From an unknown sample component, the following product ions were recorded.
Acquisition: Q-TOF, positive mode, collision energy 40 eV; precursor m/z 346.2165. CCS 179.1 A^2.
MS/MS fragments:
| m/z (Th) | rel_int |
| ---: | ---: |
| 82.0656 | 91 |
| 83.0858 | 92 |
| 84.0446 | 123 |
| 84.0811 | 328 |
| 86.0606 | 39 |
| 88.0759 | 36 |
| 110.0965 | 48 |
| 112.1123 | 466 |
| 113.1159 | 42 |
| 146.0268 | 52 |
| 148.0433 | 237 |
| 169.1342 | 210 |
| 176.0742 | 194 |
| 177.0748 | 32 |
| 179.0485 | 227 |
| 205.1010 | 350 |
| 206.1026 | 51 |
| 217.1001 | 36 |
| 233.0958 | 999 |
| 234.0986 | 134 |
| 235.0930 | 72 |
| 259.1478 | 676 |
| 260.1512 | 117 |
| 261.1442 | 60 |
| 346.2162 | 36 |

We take [M+H]+, so the intact neutral weighs 346.2165 - 1.0073 = 345.2092 Da.
Filtering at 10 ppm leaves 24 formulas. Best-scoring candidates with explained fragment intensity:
C14H25F2N7O +1.0 ppm, 89%
C16H31N3O3S +1.8 ppm, 89%
C17H24FN7 +4.3 ppm, 78%
Tie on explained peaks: C16H31N3O3S vs C14H25F2N7O. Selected C16H31N3O3S at +1.8 ppm, RDBE 3.
Here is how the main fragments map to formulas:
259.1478 C12H23N2O2S+, loss of morpholine (C4H9NO)
233.0958 C9H17N2O3S+, loss of C7H15N
148.0433 C5H10NO2S+, loss of C11H22N2O
112.1123 C7H14N+, loss of C9H18N2O3S
84.0811 C5H10N+, loss of C11H22N2O3S; tetrahydropyridinium (piperidine type)
Note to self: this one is CC1(C)CCCN(S(=O)(=O)N2CCC(N3CCOCC3)CC2)C1, C16H31N3O3S.
